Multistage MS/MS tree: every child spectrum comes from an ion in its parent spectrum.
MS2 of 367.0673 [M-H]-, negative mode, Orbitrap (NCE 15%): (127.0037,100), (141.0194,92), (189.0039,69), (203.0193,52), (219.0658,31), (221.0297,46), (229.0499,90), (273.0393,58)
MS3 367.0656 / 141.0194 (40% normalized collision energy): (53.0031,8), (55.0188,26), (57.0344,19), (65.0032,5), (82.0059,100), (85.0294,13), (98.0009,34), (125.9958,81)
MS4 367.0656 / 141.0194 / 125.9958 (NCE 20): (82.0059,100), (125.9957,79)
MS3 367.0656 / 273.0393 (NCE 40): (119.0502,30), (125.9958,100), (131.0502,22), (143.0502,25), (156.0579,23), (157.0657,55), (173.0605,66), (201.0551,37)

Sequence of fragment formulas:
C16H15O10-, minus C10H10O6 gives C6H5O4-, minus CH3 gives C5H2O4-
C16H15O10-, minus C2H6O4 gives C14H9O6-
Molecular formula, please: C16H16O10. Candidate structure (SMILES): COC(=O)C(O)(CC(=O)O)C(OC(=O)C=Cc1ccc(O)cc1)C(=O)O. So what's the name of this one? 3-hydroxy-2-[(E)-3-(4-hydroxyphenyl)prop-2-enoyl]oxy-3-methoxycarbonylpentanedioic acid.
